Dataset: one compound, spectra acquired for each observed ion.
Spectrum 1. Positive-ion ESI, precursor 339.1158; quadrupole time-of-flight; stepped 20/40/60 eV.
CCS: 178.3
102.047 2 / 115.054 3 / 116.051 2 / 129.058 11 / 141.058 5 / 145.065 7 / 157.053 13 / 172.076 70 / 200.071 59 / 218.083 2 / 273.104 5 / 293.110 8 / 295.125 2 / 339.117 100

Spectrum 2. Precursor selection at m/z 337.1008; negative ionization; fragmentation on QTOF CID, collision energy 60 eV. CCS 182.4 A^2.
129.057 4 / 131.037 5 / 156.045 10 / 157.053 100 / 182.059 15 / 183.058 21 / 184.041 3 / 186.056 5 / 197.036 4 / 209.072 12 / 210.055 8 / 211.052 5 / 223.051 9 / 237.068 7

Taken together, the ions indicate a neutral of 338.1085 from 339.1158 as [M+H]+; 338.1081 from 337.1008 as [M-H]-.
1. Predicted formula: C16H16F2N2O4
2. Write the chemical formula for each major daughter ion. from the [M+H]+ precursor, 293.110 C15H15F2N2O2+, 273.104 C15H14FN2O2+, 172.076 C11H10NO+, 157.053 C10H7NO+, 129.058 C9H7N+
3. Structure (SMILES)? COc1ccc2cc(C(=O)NC(CC(F)F)C(=O)O)c(C)nc2c1
